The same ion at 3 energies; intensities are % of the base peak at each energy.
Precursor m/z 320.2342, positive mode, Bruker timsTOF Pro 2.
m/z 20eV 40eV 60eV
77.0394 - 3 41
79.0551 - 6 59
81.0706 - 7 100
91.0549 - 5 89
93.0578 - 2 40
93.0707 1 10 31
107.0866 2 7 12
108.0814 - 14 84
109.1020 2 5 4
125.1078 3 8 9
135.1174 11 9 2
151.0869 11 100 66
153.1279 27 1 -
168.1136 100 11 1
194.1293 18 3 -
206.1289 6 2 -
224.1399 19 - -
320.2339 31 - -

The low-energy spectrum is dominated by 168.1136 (C8H14N3O+), the high-energy spectrum by 81.0706 (C6H9+).
{"adduct": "[M+H]+", "fragments": "224.1399 C11H18N3O2+, 194.1293 C10H16N3O+, 168.1136 C8H14N3O+, 153.1279 C10H17O+, 151.0869 C8H11N2O+, 135.1174 C10H15+, 108.0814 C7H10N+, 107.0866 C8H11+", "formula": "C18H29N3O2", "smiles": "CC1(C#N)CCCN(C(=O)NC2CCOC3(CCCCC3)C2)C1"}
